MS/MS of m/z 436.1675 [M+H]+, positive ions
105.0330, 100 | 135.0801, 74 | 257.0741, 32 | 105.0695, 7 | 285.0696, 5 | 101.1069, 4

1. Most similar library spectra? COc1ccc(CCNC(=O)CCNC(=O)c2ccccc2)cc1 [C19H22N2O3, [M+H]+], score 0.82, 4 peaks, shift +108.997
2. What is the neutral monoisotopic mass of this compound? 435.1617
3. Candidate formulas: C14H26ClF4N7S (+1.7 ppm), C21H29ClF3NOS (-1.9 ppm), C24H25N3O3S (-3.3 ppm), C16H26FN5O6S (+3.3 ppm), C12H31ClN7O4PS (+4.1 ppm); 93 CHNOPSFCl formulas within 5 ppm
4. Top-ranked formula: C24H25N3O3S
5. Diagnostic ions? 105.0330 = benzoyl
6. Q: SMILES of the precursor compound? c1ccc(CCNC(=O)C2CCCc3sc(NC(=O)c4ccccc4)nc32)c(OC)c1
7. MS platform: Orbitrap ID-X
8. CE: NCE 45
